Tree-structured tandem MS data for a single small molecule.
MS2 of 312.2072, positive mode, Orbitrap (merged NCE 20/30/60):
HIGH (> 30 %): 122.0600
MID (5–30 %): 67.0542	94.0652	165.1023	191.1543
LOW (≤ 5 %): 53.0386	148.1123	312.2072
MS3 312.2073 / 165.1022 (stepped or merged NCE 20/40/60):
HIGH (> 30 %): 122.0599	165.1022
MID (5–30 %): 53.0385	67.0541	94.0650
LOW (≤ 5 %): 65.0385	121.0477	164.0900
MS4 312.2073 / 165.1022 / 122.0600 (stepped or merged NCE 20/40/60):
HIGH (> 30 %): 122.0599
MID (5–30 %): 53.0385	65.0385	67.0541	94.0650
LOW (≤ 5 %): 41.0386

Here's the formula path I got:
C19H26N3O+, minus C10H13N gives C9H13N2O+, minus C2H5N gives C7H8NO+
Question: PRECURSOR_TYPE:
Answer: [M+H]+
Question: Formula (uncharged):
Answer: C19H25N3O
Question: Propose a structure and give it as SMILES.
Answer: c1(C(=O)N2CCNC(c3ccc(CC)cc3)C2)cc(C)[nH]c1C
